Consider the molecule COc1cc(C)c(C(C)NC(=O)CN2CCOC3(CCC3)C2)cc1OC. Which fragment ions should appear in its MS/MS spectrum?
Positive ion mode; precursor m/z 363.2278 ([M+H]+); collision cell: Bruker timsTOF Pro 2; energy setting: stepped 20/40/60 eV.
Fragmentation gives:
| m/z | rel. int. | ion |
|---|---|---|
| 91.0542 | 4 | C7H7+ |
| 117.0699 | 3 | C9H9+ |
| 119.0856 | 3 | C9H11+ |
| 121.0651 | 4 | C8H9O+ |
| 133.0648 | 2 | C9H9O+ |
| 134.0726 | 2 | C9H10O+ |
| 135.0805 | 2 | C9H11O+ |
| 140.1071 | 4 | C8H14NO+ |
| 147.0809 | 3 | C10H11O+ |
| 148.0885 | 4 | C10H12O+ |
| 149.0601 | 7 | C9H9O2+ |
| 164.0835 | 21 | C10H12O2+ |
| 179.1071 | 100 | C11H15O2+ |
| 363.2280 | 5 | C20H31N2O4+ |
CCS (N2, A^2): 191.1
